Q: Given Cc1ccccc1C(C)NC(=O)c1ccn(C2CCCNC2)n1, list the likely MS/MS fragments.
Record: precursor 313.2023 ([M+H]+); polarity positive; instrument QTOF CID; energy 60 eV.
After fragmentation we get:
84.081;100 <C5H10N+>
119.086;10 <C9H11+>
91.054;9 <C7H7+>
95.024;7 <C4H3N2O+>
117.070;6 <C9H9+>
82.065;3 <C5H8N+>
103.054;3 <C8H7+>
67.054;2 <C5H7+>
